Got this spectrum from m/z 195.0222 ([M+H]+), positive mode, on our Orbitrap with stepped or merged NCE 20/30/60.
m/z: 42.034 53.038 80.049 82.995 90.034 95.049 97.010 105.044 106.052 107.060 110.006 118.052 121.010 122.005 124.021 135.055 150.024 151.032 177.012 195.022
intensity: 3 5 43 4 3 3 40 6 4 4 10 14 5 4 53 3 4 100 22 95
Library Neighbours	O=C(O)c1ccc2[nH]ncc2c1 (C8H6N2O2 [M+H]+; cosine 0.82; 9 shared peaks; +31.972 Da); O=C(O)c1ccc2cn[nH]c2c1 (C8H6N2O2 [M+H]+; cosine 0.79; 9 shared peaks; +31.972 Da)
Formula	C8H6N2O2S
Fragments	177.012 C8H5N2OS+; 151.032 C7H7N2S+; 150.024 C7H6N2S+; 82.995 C4H3S+
Neutral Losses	H2O (water) to 177.012; CO2 (carbon dioxide) to 151.032
Smiles	OC(=O)c1ccc(-c2ccn[nH]2)s1
